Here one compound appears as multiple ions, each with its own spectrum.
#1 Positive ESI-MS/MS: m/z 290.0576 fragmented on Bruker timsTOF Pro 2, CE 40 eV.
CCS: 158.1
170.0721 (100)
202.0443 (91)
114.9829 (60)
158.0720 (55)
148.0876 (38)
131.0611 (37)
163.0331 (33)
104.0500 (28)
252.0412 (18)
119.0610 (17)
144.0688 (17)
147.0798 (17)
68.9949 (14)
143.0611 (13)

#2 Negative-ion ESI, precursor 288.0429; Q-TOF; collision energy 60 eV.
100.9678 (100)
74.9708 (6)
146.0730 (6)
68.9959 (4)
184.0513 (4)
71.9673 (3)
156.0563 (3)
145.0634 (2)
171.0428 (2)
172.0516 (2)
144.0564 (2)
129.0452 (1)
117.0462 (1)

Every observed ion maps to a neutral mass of 289.0503 from 290.0576 as [M+H]+; 289.0502 from 288.0429 as [M-H]-.
formula: C11H10F3N3OS
fragments: from the [M-H]- precursor, 156.0563 C9H6N3-, 100.9678 CF3S-, 74.9708 C2FS-, 71.9673 C2OS-, 68.9959 CF3-
smiles: c1(NC(=O)CSC(F)(F)F)ccc(C)c2cn[nH]c12
